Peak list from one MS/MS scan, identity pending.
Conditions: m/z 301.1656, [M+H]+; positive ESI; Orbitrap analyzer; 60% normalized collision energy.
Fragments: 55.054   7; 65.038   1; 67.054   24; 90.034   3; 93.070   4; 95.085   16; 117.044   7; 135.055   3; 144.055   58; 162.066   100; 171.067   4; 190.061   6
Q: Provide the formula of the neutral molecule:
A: C16H20N4O2
Q: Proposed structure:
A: O=C(NC1CCC(CO)CC1)c1ccc(-c2cn[nH]c2)cn1
